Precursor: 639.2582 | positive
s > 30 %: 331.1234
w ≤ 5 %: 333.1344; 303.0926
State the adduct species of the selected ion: [2M+Na]+
What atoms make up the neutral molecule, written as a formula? C16H18F2N2O2
Which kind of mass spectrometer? Bruker timsTOF Pro 2
Energy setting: 60 eV
CCS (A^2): 230.2
